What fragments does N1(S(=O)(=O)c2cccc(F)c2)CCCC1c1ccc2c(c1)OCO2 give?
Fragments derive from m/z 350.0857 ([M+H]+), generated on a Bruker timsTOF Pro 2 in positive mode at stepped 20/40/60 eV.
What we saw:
(91.055, 12),
(95.030, 9),
(115.055, 30),
(117.071, 83),
(127.055, 5),
(145.066, 39),
(158.992, 4),
(175.077, 100),
(188.018, 2),
(228.050, 12)
